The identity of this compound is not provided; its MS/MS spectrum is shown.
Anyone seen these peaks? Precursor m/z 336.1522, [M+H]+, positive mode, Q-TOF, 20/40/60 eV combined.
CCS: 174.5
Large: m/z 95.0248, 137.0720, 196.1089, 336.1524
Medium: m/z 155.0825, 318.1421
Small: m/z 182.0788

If [M+H]+ is correct, the neutral compound is 336.1522 - 1.0073 = 335.1449 Da.
Accurate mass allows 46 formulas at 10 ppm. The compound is C17H19F2N3O2 (+1.2 ppm, 9 rings plus double bonds).
Annotated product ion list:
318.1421 C17H18F2N3O+, loss of water (H2O)
196.1089 C9H14N3O2+, loss of C8H6F2
Structural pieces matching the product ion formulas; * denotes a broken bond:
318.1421 *C1CC(c2cc(F)ccc2F)N(C(=O)c2cn(C(C)C)cn2)C1
196.1089 *C(O)CN(*)C(=O)c1cn(C(C)C)cn1
Match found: C17H19F2N3O2 / CC(C)n1cnc(C(=O)N2CC(O)CC2c2cc(F)ccc2F)c1
